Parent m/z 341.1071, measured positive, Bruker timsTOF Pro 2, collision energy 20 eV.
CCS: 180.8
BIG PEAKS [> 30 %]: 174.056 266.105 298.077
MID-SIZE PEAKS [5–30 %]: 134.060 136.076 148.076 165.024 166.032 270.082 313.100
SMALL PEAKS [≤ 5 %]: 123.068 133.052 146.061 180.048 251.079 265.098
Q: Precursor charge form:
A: [M+H]+
Q: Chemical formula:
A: C17H16N4O2S
Q: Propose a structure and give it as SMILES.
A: COc1ccc(-n2cc(C(=O)Nc3ccccc3SC)nn2)cc1
Q: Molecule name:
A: 1-(4-methoxyphenyl)-N-[2-(methylsulfanyl)phenyl]-1H-1,2,3-triazole-4-carboxamide
